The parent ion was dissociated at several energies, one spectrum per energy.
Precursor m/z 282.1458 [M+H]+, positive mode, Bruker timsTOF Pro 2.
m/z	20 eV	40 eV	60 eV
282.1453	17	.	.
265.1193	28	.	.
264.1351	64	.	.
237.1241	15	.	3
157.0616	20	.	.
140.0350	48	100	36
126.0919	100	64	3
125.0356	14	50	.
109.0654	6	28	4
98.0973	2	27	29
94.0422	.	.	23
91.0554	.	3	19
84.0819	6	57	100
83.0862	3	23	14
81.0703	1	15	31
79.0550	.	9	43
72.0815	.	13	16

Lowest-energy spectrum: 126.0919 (C7H12NO+) on top. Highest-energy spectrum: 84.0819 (C5H10N+) on top.
{"fragments": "265.1193 C13H17N2O4+; 264.1351 C13H18N3O3+; 237.1241 C12H17N2O3+; 157.0616 C6H9N2O3+; 140.0350 C6H6NO3+; 126.0919 C7H12NO+; 125.0356 C5H5N2O2+; 109.0654 C7H9O+", "formula": "C13H19N3O4", "smiles": "COCc1nc(C(=O)NC2CCC(=O)NC2(C)C)co1"}
